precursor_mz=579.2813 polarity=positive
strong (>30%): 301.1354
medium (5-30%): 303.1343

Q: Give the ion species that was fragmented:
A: [2M+Na]+
Q: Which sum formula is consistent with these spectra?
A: C15H22N2OS
Q: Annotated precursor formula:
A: C30H44N4NaO2S2+
Q: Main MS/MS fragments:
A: 301.1354 C15H22N2NaOS+
Q: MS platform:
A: Bruker timsTOF Pro 2
Q: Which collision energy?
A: 20/40/60 eV combined
Q: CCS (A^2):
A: 241.1
